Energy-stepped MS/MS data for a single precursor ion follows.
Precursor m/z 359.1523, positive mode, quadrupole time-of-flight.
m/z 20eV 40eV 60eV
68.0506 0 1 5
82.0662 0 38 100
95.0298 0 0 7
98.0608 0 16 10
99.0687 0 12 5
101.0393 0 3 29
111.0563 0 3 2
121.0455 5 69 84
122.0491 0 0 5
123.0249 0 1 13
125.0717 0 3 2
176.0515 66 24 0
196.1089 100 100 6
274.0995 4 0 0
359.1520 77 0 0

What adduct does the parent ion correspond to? [M+H]+. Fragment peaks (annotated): 176.0515 C10H7FNO+; 98.0608 C5H8NO+; 82.0662 C5H8N+. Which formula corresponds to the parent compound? C18H19FN4O3. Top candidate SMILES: Cn1cc(OC2CN(Cc3ncc(-c4cccc(F)c4)o3)CC2O)cn1.
